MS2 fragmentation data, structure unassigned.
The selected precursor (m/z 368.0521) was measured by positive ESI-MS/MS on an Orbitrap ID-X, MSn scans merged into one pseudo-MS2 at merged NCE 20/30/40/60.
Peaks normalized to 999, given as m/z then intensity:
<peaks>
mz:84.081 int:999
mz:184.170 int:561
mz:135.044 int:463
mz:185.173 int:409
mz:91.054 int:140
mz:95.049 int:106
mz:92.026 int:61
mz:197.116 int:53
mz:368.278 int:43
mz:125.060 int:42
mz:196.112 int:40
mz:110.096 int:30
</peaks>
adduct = [M+H]+
neutral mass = 367.0434
formula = C20H14ClNO2S
name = Tubulin inhibitor 6
smiles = COc1ccc(C(=O)N2c3ccccc3Sc3ccc(Cl)cc32)cc1
